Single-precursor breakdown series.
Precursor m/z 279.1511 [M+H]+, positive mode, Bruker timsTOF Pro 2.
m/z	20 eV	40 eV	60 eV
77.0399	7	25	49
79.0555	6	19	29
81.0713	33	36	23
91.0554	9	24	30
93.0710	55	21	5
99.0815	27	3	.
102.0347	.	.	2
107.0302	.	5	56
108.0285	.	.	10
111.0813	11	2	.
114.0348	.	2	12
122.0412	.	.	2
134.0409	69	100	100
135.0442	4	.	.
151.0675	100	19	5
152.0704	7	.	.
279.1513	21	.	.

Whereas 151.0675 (C8H8FN2+) is the most intense fragment under gentle conditions, 134.0409 (C8H5FN+) prevails under harsh ones.
Formula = C15H19FN2O2
Smiles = N#Cc1cc(CNC2(CCO)CCOCC2)ccc1F
